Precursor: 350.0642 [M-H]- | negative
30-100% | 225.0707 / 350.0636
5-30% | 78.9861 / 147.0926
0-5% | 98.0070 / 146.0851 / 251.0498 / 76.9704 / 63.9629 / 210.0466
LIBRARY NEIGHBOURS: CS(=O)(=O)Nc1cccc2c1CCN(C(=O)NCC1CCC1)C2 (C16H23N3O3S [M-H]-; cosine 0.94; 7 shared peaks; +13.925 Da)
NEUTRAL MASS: 351.0711
FORMULA: C15H17N3O3S2
FRAGMENTS: 225.0707 C10H13N2O2S-, 147.0926 C9H11N2-, 78.9861 CH3O2S-
SMILES: CS(=O)(=O)Nc1cccc2c1CCN(C(=O)Nc1ccsc1)C2
NAME: 5-methanesulfonamido-N-(thiophen-3-yl)-1,2,3,4-tetrahydroisoquinoline-2-carboxamide
INSTRUMENT: Bruker timsTOF Pro 2
COLLISION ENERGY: stepped 20/40/60 eV
CCS: 188.3
